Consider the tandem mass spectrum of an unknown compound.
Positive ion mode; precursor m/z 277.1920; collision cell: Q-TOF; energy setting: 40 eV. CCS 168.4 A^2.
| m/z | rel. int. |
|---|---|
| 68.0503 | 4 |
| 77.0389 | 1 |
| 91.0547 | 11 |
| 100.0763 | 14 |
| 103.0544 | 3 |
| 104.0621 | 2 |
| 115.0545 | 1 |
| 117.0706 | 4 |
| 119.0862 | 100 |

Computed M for [M+H]+: 277.1920 - 1.0073 = 276.1847
9 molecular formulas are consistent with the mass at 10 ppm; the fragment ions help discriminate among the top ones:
C13H25FN2O3 -0.7 ppm, 13%
C16H24N2O2 +3.4 ppm, 98%
C13H28N2O2S -8.8 ppm, 13%
C9H21FN8O +9.0 ppm, 15%
Assigned: C16H24N2O2; ppm error +3.4; rings + double bonds 6.
Observed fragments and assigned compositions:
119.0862 C9H11+, loss of C7H14N2O2
117.0706 C9H9+, loss of C7H16N2O2
100.0763 C5H10NO+, loss of C11H15NO
91.0547 C7H7+, loss of C9H18N2O2; benzyl/tropylium
68.0503 C4H6N+, loss of C12H19NO2
Give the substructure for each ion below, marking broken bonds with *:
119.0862 *Cc1cc(C)ccc1C
117.0706 *Cc1cc(C)ccc1C
100.0763 *C1CC(OC)CN1
68.0503 *C1CNC(*)C1
Matched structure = (2R,4R)-N-[(2,5-dimethylphenyl)methyl]-4-methoxy-N-methylpyrrolidine-2-carboxamide, C16H24N2O2, COC1CNC(C(=O)N(C)Cc2cc(C)ccc2C)C1
